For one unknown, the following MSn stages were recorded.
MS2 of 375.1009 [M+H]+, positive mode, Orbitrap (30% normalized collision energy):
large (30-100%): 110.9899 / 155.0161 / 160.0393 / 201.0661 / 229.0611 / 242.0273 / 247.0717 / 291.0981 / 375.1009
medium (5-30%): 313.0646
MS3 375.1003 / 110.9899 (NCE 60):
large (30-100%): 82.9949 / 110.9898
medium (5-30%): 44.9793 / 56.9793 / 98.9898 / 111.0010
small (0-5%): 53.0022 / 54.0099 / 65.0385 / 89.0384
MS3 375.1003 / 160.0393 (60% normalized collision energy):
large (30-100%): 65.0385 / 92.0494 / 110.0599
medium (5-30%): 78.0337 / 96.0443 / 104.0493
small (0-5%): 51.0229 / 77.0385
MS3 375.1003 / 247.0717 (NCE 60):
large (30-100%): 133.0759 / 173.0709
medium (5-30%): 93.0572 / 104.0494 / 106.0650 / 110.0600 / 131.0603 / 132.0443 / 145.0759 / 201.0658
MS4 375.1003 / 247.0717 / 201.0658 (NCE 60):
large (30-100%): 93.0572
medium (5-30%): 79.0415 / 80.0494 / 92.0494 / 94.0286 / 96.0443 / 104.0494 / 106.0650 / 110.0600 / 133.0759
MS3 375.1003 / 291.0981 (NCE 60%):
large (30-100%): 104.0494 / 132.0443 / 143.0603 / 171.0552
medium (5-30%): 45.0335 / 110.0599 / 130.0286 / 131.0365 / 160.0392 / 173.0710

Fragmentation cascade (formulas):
C18H19N2O5S+, minus C13H16N2O4 gives C5H3OS+
C18H19N2O5S+, minus C9H13NO3S gives C9H6NO2+
C18H19N2O5S+, minus C6H8OS gives C12H11N2O4+, minus CH2O2 gives C11H9N2O2+
C18H19N2O5S+, minus C4H4S gives C14H15N2O5+
Assigned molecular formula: C18H18N2O5S
Resolved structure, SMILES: O=C(C1=C(O)C(=O)N(CCOCCO)C1c1ccccn1)c1cccs1
Library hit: 4-hydroxy-1-[2-(2-hydroxyethoxy)ethyl]-2-pyridin-2-yl-3-(thiophene-2-carbonyl)-2H-pyrrol-5-one
